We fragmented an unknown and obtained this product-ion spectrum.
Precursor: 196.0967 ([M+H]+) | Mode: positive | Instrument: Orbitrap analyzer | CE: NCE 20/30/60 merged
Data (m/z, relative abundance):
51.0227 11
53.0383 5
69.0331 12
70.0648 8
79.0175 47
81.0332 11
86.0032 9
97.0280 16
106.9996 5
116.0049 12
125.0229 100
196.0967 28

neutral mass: 195.0895
diagnostic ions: 70.0648 = pyrrolinium (proline/pyrrolidine immonium)
formula: C10H13NO3
groups: carboxylic acid; tertiary amine; pyrrolidine; furan
smiles: OC(=O)c1ccc(CN2CCCC2)o1
